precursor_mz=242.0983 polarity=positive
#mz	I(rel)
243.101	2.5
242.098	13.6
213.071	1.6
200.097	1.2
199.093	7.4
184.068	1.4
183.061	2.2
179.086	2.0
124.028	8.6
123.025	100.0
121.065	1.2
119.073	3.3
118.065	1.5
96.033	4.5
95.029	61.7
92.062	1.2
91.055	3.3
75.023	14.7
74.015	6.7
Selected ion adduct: [M+H-CH3OH]+
Give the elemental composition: C16H16FNO2
Product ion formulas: 123.025 C7H4FO+, 95.029 C6H4F+, 91.055 C7H7+, 75.023 C6H3+, 74.015 C6H2+
Which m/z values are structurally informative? 91.055 = benzyl/tropylium
Output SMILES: COCc1cccc(CNC(=O)c2ccc(F)cc2)c1
Which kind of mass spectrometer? Bruker timsTOF Pro 2
CE: stepped 20/40/60 eV
CCS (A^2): 150.6
